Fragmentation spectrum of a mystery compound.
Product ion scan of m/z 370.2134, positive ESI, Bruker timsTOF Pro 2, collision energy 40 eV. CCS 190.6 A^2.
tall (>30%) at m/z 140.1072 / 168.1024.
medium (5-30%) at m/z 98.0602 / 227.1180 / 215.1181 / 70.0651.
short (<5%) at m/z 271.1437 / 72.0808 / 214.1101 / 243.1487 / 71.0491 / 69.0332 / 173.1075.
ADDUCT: [M+H]+
FORMULA: C21H27N3O3
SMILES: O=C(C1CCC(C(=O)N2CCN(C3CC3)c3ccccc32)O1)N1CCCC1
